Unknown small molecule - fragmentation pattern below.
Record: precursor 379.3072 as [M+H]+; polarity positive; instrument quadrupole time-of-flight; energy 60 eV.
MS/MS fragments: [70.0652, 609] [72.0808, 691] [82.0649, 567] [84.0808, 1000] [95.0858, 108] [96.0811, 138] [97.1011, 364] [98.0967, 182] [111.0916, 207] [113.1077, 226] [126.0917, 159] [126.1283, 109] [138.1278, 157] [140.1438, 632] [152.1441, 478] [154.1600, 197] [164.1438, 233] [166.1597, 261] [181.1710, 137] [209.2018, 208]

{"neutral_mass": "378.2995", "fragments": "140.1438 C9H18N+, 84.0808 C5H10N+, 82.0649 C5H8N+, 72.0808 C4H10N+, 70.0652 C4H8N+", "formula": "C21H38N4O2", "smiles": "CC(=O)N1CCC(NC(=O)CN2CCCN(CC3CCCCC3)CC2)CC1", "name": "N-(1-acetylpiperidin-4-yl)-2-[4-(cyclohexylmethyl)-1,4-diazepan-1-yl]acetamide"}
